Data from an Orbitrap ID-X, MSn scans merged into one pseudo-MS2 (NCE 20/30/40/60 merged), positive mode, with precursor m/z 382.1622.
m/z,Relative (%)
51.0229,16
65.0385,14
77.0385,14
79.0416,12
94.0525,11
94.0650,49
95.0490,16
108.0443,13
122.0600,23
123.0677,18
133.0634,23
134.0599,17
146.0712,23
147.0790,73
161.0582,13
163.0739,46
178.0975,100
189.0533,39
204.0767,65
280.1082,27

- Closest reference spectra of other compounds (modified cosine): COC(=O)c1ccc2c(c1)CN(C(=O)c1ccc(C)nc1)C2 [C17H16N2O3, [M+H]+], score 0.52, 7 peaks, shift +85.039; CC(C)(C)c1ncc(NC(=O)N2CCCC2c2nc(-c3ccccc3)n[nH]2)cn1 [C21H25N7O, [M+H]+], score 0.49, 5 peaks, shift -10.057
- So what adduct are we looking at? [M+H]+
- Which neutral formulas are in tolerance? C18H19N7O3 (0.0 ppm), C14H28Cl2F3N3O (-3.2 ppm), C17H23N3O7 (+3.5 ppm), C15H26ClF2N5S (-4.3 ppm), C13H27F4N3OS2 (+4.6 ppm); 41 CHNOPSFCl formulas within 5 ppm
- Write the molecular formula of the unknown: C18H19N7O3
- What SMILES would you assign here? COc1ccc(NC(=O)NCc2cccc(C(N)=O)c2)cc1-n1nnnc1C
